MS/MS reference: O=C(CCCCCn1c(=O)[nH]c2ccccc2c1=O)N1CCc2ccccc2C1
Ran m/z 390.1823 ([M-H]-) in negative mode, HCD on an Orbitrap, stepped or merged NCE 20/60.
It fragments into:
41.9980 205 CNO-
118.0293 118
159.0557 31 C9H7N2O-
161.0349 694 C8H5N2O2-
174.0425 23 C9H6N2O2-
213.1027 27 C13H13N2O-
257.0924 144 C14H13N2O3-
390.1823 999 C23H24N3O3-
